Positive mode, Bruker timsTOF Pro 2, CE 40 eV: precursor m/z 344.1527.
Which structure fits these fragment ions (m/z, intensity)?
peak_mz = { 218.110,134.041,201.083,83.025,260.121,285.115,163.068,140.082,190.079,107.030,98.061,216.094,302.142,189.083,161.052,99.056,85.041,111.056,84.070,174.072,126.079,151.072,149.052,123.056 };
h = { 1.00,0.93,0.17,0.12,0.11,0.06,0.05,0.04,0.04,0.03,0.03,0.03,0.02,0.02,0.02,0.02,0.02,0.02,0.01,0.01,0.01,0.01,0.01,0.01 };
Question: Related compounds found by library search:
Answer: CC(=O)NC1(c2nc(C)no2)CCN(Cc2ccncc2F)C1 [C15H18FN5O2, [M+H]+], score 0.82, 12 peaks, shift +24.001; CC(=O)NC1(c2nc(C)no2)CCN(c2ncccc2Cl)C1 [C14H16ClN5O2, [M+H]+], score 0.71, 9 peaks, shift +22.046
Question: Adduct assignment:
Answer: [M+H]+
Question: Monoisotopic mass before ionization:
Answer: 343.1445
Question: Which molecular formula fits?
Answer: C17H18FN5O2
Question: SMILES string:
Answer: CC(=O)NC1(c2nc(C)no2)CCN(Cc2cc(C#N)ccc2F)C1
